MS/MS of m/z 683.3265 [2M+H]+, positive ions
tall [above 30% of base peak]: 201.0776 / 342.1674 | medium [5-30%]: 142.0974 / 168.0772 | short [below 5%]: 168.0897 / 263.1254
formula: C16H19N7O2
rdbe: 11
smiles: O=C(Nc1ccn(Cc2ccncc2)n1)N1CCN2C(=O)NCC2C1
instrument: Bruker timsTOF Pro 2
collision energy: 40 eV
ccs: 239.0
